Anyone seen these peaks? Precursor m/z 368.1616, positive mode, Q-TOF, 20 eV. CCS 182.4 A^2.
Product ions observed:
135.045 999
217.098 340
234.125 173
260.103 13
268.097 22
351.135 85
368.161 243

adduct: [M+H]+
fragments: 351.135 C20H19N2O4+, 234.125 C12H16N3O2+, 217.098 C12H13N2O2+, 135.045 C8H7O2+
neutral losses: H3N (ammonia) to 351.135
formula: C20H21N3O4
smiles: Cc1ccc(O)c(C(=O)NCc2ccc(C(=O)N3CCNC(=O)C3)cc2)c1
